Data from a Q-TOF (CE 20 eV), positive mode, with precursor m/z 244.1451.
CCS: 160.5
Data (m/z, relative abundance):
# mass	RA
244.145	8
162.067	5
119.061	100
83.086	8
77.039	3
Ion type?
[M+H]+
Which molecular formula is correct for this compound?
C14H17N3O
What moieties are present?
aniline nitrogen, benzene ring
Predicted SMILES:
c1ccc(-c2noc(NC3CCCCC3)n2)cc1
